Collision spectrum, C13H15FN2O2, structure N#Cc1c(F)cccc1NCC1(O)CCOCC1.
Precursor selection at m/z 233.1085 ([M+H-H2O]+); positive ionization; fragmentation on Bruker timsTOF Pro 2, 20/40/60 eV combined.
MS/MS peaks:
Abundant (above 30% of base peak): 97.066,147.036,148.056,198.073,199.067,200.075,215.099,216.083
Less abundant (5-30%): 100.019,120.025,127.030,155.036,172.056,186.072,187.069,188.087,203.098,213.083,233.109
